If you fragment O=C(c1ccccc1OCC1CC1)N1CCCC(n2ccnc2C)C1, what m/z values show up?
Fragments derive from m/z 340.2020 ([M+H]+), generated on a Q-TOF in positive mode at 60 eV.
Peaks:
peak 77.040 / 57
peak 91.055 / 228
peak 93.034 / 170
peak 105.034 / 65
peak 107.050 / 71
peak 121.029 / 999
peak 132.057 / 53
peak 133.029 / 86
Ion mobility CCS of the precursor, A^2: 183.7
